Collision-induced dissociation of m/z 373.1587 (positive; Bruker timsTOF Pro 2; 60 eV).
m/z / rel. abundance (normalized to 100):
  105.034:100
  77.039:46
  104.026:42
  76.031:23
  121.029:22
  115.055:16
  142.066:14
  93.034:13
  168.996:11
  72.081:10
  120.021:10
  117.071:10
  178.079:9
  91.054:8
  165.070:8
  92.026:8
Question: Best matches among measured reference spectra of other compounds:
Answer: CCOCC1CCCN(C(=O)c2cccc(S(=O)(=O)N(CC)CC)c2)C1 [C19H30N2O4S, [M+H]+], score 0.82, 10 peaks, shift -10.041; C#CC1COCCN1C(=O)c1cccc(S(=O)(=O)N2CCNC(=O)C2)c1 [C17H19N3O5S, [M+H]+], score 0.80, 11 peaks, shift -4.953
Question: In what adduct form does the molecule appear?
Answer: [M+H]+
Question: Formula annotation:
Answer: C20H24N2O3S
Question: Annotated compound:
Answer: N,N-diethyl-3-(1,2,3,4-tetrahydroisoquinoline-2-carbonyl)benzene-1-sulfonamide
Question: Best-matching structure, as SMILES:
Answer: CCN(CC)S(=O)(=O)c1cccc(C(=O)N2CCc3ccccc3C2)c1
